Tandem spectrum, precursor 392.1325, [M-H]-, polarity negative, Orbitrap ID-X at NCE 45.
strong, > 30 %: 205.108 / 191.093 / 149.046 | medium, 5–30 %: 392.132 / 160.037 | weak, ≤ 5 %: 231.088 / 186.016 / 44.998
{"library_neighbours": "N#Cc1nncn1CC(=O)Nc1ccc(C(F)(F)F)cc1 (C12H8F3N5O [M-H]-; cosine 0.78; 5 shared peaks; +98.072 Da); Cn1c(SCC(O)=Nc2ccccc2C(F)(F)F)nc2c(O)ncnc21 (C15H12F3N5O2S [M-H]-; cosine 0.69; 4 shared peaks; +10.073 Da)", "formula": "C18H18F3N5O2", "smiles": "CC(C)(C)n1ncc2c(=O)n(CC(=O)Nc3ccccc3C(F)(F)F)cnc21"}
